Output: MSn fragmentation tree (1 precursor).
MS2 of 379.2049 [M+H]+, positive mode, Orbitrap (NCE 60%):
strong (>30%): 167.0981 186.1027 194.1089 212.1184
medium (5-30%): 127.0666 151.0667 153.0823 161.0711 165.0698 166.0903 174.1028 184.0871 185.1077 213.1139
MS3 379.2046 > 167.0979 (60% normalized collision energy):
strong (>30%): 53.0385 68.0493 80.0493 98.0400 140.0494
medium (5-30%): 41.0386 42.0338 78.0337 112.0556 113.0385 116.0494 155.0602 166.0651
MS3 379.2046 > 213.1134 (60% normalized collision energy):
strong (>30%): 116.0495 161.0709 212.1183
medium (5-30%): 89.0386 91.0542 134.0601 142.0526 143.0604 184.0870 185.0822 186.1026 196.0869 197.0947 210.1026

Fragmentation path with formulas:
C21H24FN6+ -(C9H11FN2)-> C12H13N4+
Q: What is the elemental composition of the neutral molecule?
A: C21H23FN6
Q: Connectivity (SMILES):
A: Cc1nc(C2CC2)nc(N2CCN(c3nc4c(cc3C#N)CCC4)CC2)c1F
